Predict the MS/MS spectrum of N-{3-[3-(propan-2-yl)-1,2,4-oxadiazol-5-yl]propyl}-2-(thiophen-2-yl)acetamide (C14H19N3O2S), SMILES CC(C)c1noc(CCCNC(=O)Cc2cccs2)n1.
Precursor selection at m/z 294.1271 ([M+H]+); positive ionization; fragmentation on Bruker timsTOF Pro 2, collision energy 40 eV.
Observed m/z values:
data <- data.frame(Mz = c(153.1027, 125.0064, 111.0557, 97.0109, 86.0604, 83.0605),
  i = c(80, 47, 176, 1000, 187, 92),
  annotation = c("C8H13N2O+", "C6H5OS+", "C5H7N2O+", "C5H5S+", "C4H8NO+", "C4H7N2+"))
